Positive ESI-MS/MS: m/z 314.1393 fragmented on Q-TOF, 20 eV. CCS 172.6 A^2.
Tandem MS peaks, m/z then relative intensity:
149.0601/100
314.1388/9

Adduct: [M+H]+
Formula: C18H19NO4
Smiles: CN(Cc1ccc2c(c1)OCCO2)Cc1ccccc1C(=O)O
